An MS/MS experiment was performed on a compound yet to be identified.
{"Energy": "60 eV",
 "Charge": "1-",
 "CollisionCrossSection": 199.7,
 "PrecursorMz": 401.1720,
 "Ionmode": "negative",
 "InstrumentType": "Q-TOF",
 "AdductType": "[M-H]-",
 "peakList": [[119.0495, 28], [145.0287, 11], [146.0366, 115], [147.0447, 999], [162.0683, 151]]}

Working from [M-H]-: M = 401.1720 + 1.0073 = 402.1793 Da.
Formula: C21H26N2O6, +0.5 ppm, RDBE 10 (one of 118 candidates at 10 ppm).
Peak-by-peak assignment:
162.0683 C10H10O2-, loss of C11H15N2O4
147.0447 C9H7O2-, loss of C12H18N2O4
146.0366 C9H6O2-, loss of C12H19N2O4
Likely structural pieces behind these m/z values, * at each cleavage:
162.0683 *CCc1cc(OC)c(OC)cc1*
147.0447 *Cc1cc(OC)c(OC)cc1*
Assigned: 2-{2-[3-(3,5-dimethyl-1,2-oxazol-4-yl)propanoyl]-6,7-dimethoxy-1,2,3,4-tetrahydroisoquinolin-1-yl}acetic acid / C21H26N2O6 / COc1cc2c(cc1OC)C(CC(=O)O)N(C(=O)CCc1c(C)noc1C)CC2
